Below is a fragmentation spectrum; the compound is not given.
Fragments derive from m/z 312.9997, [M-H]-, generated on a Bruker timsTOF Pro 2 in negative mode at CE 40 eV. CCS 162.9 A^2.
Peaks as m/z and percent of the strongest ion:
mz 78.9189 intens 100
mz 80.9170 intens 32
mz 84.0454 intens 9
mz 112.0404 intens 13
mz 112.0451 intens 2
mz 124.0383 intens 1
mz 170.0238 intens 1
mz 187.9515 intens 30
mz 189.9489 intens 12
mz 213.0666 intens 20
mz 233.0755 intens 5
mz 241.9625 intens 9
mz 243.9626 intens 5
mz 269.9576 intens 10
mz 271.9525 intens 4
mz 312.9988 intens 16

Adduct [M-H]- -> M = 312.9997 + 1.0073 = 314.0070 Da
Allowing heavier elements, C12H12BrFN2O2 fits at +1.1 ppm (RDBE 7).
Fragments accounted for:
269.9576 C10H6BrFNO2-, loss of C2H5N
241.9625 C9H6BrFNO-, loss of C3H5NO
213.0666 C12H9N2O2-, loss of BrFH2
187.9515 C6H4BrFN-, loss of C6H7NO2
112.0404 C5H6NO2-, loss of C7H5BrFN
84.0454 C4H6NO-, loss of C8H5BrFNO
78.9189 Br-, loss of C12H11FN2O2; bromide
Candidate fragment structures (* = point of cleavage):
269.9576 *C(=O)CC(*)C(=O)Nc1ccc(F)c(Br)c1
213.0666 *c1ccc(NC(=O)C2CC(=O)N(C)C2)cc1*
187.9515 *Nc1ccc(F)c(Br)c1
112.0404 *C(=O)C1CC(=O)N(*)C1
In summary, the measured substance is CN1CC(C(=O)Nc2ccc(F)c(Br)c2)CC1=O, of composition C12H12BrFN2O2.
